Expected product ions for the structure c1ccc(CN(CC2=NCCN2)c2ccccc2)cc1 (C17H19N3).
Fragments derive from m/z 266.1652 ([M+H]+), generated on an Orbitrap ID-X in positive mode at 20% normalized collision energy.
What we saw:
[266.1658 / 21, 196.1123 / 100, 161.1076 / 3, 91.0543 / 19]
